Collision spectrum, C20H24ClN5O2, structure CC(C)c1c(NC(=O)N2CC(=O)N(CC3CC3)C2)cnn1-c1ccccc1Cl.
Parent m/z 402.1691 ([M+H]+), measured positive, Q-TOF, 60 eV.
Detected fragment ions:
strong (> 30 %): 220.0278 [C10H7ClN3O+]; 262.0747 [C13H13ClN3O+]; 169.0767 [C11H9N2+]; 185.0589
medium (5–30 %): 138.0110; 158.0479; 165.0223; 246.0432 [C12H9ClN3O+]; 184.0954; 212.0817 [C12H10N3O+]; 219.0690 [C12H12ClN2+]; 183.0913 [C12H11N2+]
